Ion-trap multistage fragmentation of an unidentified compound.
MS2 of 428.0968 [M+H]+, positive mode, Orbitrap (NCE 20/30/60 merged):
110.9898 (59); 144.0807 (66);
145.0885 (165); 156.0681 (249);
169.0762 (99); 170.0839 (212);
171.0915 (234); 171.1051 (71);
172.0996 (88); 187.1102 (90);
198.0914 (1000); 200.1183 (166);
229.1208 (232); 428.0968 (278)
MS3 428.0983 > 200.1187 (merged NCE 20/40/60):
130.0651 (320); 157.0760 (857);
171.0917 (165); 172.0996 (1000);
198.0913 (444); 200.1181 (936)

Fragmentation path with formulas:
C21H23BrN3O2+ -(C9H9BrO2)-> C12H14N3+
What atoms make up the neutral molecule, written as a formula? C21H22BrN3O2. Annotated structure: Cc1cc(Br)cc(C)c1OCC(=O)NN=Cc1c(C)n(C)c2ccccc12. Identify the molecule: 2-(4-bromo-2,6-dimethylphenoxy)-N'-[(E)-(1,2-dimethyl-1H-indol-3-yl)methylidene]acetohydrazide.
